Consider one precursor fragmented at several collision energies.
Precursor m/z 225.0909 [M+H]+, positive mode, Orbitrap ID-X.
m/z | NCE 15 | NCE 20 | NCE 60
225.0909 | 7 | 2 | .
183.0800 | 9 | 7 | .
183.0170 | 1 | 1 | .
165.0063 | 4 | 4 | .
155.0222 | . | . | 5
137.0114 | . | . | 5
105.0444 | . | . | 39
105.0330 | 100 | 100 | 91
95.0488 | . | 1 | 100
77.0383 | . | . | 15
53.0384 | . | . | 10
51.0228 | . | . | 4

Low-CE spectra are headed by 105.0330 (C7H5O+); high-CE spectra are headed by 95.0488 (C6H7O+).
Key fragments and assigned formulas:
105.0330 C7H5O+; 95.0488 C6H7O+; 77.0383 C6H5+
Top-ranked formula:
C15H12O2
Deduced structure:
O=C(C=Cc1ccccc1O)c1ccccc1
Library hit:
2-Hydroxychalcone
